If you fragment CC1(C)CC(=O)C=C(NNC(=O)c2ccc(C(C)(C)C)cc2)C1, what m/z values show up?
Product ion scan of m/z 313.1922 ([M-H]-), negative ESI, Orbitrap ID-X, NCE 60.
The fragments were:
+++ over 30%:
41.9980 [CNO-]; 138.0917 [C8H12NO-]; 176.1072 [C11H14NO-]
++ 5 to 30%:
57.0340; 231.1493 [C14H19N2O-]; 313.1913 [C19H25N2O2-]
+ up to 5%:
122.0605 [C7H8NO-]; 139.0758; 179.0818 [C9H11N2O2-]; 213.1389 [C14H17N2-]; 295.1805 [C19H23N2O-]
